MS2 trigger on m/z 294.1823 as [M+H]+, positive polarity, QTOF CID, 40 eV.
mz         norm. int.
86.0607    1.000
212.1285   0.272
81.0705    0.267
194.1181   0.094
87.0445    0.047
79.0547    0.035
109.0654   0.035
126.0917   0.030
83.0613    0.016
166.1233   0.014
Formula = C15H23N3O3
Fragments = 212.1285 C11H18NO3+; 194.1181 C11H16NO2+; 109.0654 C7H9O+; 87.0445 C4H7O2+; 86.0607 C4H8NO+; 81.0705 C6H9+; 79.0547 C6H7+
Smiles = Cc1nccn1CCCC(=O)NC1CCC(C(=O)O)CC1
Name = 4-[4-(2-methyl-1H-imidazol-1-yl)butanamido]cyclohexane-1-carboxylic acid
